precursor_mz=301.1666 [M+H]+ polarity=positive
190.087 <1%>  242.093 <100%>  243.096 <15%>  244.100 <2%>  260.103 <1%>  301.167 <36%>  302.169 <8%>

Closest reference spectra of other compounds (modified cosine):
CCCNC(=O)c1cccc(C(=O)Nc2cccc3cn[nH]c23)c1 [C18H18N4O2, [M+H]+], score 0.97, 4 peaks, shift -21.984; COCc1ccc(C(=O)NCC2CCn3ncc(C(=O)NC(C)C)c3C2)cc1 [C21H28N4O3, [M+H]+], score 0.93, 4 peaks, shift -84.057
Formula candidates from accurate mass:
C16H20N4O2 (+2.3 ppm), C15H25ClN2O2 (-3.8 ppm), C11H21ClN8 (+5.2 ppm); 25 CHNOPSFCl formulas within 10 ppm
What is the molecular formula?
C16H20N4O2
Precursor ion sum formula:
C16H21N4O2+
SMILES:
CCCNC(=O)c1cccc(C(=O)Nc2c(C)n[nH]c2C)c1
Instrument:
Bruker timsTOF Pro 2
Collision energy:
20 eV
Collision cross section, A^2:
189.2
